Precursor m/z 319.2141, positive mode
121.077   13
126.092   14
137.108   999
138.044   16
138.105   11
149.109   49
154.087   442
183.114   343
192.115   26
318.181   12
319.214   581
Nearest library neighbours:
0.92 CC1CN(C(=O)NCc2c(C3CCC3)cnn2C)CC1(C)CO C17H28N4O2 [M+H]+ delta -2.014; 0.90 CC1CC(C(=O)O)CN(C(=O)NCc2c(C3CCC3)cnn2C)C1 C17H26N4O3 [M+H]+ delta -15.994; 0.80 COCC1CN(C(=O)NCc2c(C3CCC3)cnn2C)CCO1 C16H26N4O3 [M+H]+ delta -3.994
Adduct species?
[M+H]+
Exact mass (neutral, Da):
318.2056
Possible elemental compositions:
C17H26N4O2 (+3.9 ppm), C14H30N4O2S (-6.7 ppm), C16H30O6 (+8.1 ppm); 14 CHNOPSFCl formulas within 10 ppm
What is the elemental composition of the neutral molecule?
C17H26N4O2
Key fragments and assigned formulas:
183.114 C9H15N2O2+, 154.087 C8H12NO2+, 137.108 C8H13N2+
Proposed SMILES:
Cn1ncc(C2CCC2)c1CNC(=O)N1CCC2CCC(O)C21
Instrument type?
Bruker timsTOF Pro 2
CE:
20 eV
CCS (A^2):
178.8
